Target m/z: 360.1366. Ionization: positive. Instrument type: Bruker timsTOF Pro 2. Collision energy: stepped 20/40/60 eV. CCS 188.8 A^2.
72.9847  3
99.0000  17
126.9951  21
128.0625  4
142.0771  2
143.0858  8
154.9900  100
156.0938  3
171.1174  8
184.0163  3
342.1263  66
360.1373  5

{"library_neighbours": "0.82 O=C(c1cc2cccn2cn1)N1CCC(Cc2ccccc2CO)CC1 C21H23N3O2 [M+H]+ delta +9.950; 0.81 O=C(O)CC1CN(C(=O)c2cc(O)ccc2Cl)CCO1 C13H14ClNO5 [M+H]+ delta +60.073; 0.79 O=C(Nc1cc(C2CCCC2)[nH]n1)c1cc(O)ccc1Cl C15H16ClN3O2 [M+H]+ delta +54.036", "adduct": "[M+H]+", "candidate_formulas": "C20H22ClNO3 (+1.4 ppm), C21H17N3O3 (+6.5 ppm), C7H19F5N7O2P (+9.8 ppm); 84 CHNOPSFCl formulas within 10 ppm", "formula": "C20H22ClNO3", "groups": "amide, phenol, alcohol, benzene ring, piperidine, aryl chloride", "smiles": "Cc1cccc(CC2(O)CCN(C(=O)c3cc(O)ccc3Cl)CC2)c1"}
